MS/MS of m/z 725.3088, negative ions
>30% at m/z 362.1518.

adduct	[2M-H]-
formula	C21H21N3O3
fragments	362.1518 C21H20N3O3-
rdbe	13
instrument	Bruker timsTOF Pro 2
collision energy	40 eV
ccs	256.6
